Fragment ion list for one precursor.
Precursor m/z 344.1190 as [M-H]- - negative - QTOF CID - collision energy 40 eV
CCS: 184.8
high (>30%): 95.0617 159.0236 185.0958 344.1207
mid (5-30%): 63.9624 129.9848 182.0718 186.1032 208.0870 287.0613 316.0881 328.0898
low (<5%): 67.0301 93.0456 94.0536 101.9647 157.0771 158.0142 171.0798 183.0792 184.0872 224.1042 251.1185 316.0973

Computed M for [M-H]-: 344.1190 + 1.0073 = 345.1263
Candidate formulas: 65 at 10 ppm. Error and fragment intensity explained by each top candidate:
C10H18F3N5O5 +0.8 ppm, 95%
C16H19N5O2S +1.0 ppm, 99%
C15H21ClFN3O3 +2.1 ppm, 94%
C17H20N3O3P +5.9 ppm, 96%
Coverage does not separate C16H19N5O2S from C17H20N3O3P; the formula is C16H19N5O2S (+1.0 ppm, RDBE 10).
Formulas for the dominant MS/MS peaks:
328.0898 C15H14N5O2S-, loss of CH4
316.0881 C14H14N5O2S-, loss of ethylene (C2H4)
287.0613 C13H11N4O2S-, loss of C3H7N
159.0236 C5H7N2O2S-, loss of C11H11N3
95.0617 C5H7N2-, loss of C11H11N3O2S
Bond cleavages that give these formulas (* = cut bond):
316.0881 *n1cc(S(=O)(=O)Nc2cc(-c3ccccc3C)nn2C)cn1
159.0236 *S(=O)(=O)c1cnn(CC)c1
95.0617 *c1cnn(CC)c1
Compound: 1-ethyl-N-[1-methyl-3-(2-methylphenyl)-1H-pyrazol-5-yl]-1H-pyrazole-4-sulfonamide. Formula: C16H19N5O2S. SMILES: CCn1cc(S(=O)(=O)Nc2cc(-c3ccccc3C)nn2C)cn1.
